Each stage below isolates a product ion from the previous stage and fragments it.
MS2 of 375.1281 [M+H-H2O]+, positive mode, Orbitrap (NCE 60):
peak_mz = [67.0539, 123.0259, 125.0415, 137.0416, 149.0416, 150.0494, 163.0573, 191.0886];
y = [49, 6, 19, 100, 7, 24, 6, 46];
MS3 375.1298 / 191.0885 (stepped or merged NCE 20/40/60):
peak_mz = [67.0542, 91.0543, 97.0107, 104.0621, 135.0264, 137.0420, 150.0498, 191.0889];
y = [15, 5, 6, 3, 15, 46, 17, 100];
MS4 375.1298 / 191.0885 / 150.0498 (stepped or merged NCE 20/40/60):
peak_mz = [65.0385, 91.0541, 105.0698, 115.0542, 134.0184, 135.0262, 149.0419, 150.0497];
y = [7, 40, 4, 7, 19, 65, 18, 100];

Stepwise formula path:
C20H24ClN2OS+, minus C8H9ClN2O gives C12H15S+, minus C3H5 gives C9H10S+
FORMULA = C20H25ClN2O2S
SMILES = CC(O)c1ccc(C2(CNC(=O)NCc3ccc(Cl)cc3)CCCC2)s1
